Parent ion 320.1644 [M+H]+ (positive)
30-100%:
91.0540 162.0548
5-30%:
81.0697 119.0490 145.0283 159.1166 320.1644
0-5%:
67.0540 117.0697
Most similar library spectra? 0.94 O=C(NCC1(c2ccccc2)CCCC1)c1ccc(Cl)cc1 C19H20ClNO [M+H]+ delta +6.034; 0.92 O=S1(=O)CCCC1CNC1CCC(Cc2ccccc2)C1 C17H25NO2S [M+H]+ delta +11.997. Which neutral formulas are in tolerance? C21H21NO2 (-0.3 ppm), C14H21N7S (-2.5 ppm), C8H20F3N7O3 (-2.7 ppm), C9H24F2N5O3P (-4.3 ppm), C14H18FN7O (+4.5 ppm); 16 CHNOPSFCl formulas within 5 ppm. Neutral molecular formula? C21H21NO2. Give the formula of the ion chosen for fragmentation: C21H22NO2+. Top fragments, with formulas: 162.0548 C9H8NO2+; 159.1166 C12H15+; 145.0283 C9H5O2+; 91.0540 C7H7+; 81.0697 C6H9+. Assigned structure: O=C(NCC1(c2ccccc2)CCCC1)c1cc2ccccc2o1. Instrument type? Orbitrap ID-X. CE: 30% (normalized).
